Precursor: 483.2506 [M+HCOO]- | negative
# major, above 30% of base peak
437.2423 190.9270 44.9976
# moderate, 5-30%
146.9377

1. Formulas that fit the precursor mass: C13H33F3N8O5 (-0.5 ppm), C26H34N2O4 (+1.2 ppm), C21H43ClN2OS2 (+4.3 ppm); 40 CHNOPSFCl formulas within 5 ppm
2. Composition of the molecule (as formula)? C26H34N2O4
3. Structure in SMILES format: COc1ccc(C(=O)NCC2(C)CC(NC(=O)c3ccc(OC)cc3)CC(C)(C)C2)cc1
4. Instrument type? Orbitrap ID-X
5. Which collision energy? NCE 20%
